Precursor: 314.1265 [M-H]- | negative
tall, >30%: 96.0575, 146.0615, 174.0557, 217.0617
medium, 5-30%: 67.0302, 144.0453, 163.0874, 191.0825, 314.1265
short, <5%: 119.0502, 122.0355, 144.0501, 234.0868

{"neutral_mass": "315.1331", "candidate_formulas": "C15H17N5O3 (+2.0 ppm), C12H21ClF3N3O (+4.0 ppm), C9H19F2N5O5 (-5.2 ppm), C9H18N9O2P (+5.3 ppm); 36 CHNOPSFCl formulas within 10 ppm", "formula": "C15H17N5O3", "smiles": "c1cc2c(cc1C(C)NC(=O)NCc1cc[nH]n1)NC(=O)CO2", "name": "1-[1-(3-oxo-3,4-dihydro-2H-1,4-benzoxazin-6-yl)ethyl]-3-[(1H-pyrazol-3-yl)methyl]urea", "instrument": "Bruker timsTOF Pro 2", "collision_energy": "20/40/60 eV combined", "ccs": "170.6"}
